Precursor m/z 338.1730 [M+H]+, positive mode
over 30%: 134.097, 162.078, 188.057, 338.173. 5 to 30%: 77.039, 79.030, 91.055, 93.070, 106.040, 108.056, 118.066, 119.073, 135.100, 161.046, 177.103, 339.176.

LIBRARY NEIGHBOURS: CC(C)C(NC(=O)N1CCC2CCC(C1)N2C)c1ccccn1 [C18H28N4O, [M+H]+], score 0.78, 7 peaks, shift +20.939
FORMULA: C17H19N7O
SMILES: CN(C)c1cccc(CNC(=O)Nc2cnn(-c3ncccn3)c2)c1
INSTRUMENT: Bruker timsTOF Pro 2
COLLISION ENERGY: stepped 20/40/60 eV
CCS: 178.6
